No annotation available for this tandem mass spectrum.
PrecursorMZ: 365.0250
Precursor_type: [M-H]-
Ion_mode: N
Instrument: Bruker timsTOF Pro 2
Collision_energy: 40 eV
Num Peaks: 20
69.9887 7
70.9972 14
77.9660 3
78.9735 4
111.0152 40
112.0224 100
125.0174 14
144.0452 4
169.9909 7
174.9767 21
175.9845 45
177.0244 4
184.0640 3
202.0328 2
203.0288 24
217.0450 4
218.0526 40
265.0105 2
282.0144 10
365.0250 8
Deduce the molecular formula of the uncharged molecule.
C13H13F3N2O3S2
Structure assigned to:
2,4-dimethyl-N-[2-(2,2,2-trifluoroethoxy)phenyl]-1,3-thiazole-5-sulfonamide
What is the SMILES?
Cc1nc(C)c(S(=O)(=O)Nc2ccccc2OCC(F)(F)F)s1
